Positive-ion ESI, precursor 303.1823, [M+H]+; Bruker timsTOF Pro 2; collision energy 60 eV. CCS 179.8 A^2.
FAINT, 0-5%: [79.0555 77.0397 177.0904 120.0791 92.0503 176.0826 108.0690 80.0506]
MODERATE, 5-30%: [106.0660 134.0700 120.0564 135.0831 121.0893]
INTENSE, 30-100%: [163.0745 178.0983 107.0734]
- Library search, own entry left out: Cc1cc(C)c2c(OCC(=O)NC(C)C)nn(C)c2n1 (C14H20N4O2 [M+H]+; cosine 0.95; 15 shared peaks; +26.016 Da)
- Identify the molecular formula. C16H22N4O2
- Assigned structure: Cc1cc(C)c2c(OCC(=O)NC3CCCC3)nn(C)c2n1
